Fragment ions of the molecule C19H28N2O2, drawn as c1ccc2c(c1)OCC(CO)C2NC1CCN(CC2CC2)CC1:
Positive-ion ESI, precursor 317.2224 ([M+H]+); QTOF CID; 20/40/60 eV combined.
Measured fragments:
>30%: 105.071,107.050,133.065,163.076
5-30%: 77.039,138.128,155.155,317.223
CCS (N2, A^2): 172.9
